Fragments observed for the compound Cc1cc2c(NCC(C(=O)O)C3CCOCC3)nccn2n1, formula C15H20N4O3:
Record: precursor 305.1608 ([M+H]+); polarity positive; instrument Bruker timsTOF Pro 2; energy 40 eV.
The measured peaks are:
m/z (Th)	INTENSITY	ion
67.055	2	C5H7+
77.039	3	C6H5+
81.070	2	C6H9+
91.055	3	C7H7+
93.070	3	C7H9+
95.050	43	C6H7O+
97.065	5	C6H9O+
120.056	8	C6H6N3+
132.056	3	C7H6N3+
133.064	4
134.071	4	C7H8N3+
149.083	7	C7H9N4+
161.082	100	C8H9N4+
175.062	3	C8H7N4O+
CCS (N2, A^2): 173.6
